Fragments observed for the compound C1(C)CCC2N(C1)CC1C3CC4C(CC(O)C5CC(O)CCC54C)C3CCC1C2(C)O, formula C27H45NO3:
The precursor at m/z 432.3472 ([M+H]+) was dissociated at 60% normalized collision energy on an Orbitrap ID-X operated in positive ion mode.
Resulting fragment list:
<mz>98.0960</mz><i>0.110</i> = C6H12N+, <mz>112.1116</mz><i>0.133</i> = C7H14N+, <mz>119.0852</mz><i>0.064</i> = C9H11+, <mz>414.3369</mz><i>1.000</i> = C27H44NO2+
